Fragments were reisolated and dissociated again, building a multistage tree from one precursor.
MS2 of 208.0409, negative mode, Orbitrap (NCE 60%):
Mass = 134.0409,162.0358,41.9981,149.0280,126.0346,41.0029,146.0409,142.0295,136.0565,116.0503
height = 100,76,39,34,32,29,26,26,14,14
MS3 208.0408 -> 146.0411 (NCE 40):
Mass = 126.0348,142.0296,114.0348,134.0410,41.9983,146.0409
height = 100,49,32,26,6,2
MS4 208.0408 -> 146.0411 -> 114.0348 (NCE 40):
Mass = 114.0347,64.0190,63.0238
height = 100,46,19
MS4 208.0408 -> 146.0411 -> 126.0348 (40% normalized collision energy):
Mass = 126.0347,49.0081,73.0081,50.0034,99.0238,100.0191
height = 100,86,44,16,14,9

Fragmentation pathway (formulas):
C10H7FNO3- -(CH2O3)-> C9H5FN- -(CHF)-> C8H4N-
C10H7FNO3- -(CH2O3)-> C9H5FN- -(FH)-> C9H4N-
Precursor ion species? [M-H]-
Empirical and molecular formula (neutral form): C10H8FNO3
2D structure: O=C1CC(C(=O)O)c2ccc(F)cc2N1
